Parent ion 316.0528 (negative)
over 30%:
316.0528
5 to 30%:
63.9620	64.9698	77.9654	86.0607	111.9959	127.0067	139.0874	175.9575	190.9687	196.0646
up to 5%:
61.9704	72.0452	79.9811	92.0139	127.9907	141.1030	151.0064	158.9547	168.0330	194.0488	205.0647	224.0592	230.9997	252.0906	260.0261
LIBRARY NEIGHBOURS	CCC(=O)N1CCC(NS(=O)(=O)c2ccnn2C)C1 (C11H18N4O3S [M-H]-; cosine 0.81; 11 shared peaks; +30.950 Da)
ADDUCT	[M-H]-
CANDIDATE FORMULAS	C12H16ClN3O3S (0.0 ppm), C10H9F6N3O2 (+0.6 ppm), C10H18ClF2N3S2 (+0.6 ppm), C13H9ClFN7 (+2.8 ppm), C12H14Cl2FN5 (-3.0 ppm); 34 CHNOPSFCl formulas within 5 ppm
FORMULA	C12H16ClN3O3S
SMILES	CCC(=O)N1CCC(NS(=O)(=O)c2cncc(Cl)c2)C1
INSTRUMENT	Orbitrap ID-X, MSn scans merged into one pseudo-MS2
COLLISION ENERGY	stepped or merged NCE 20/40/45/60
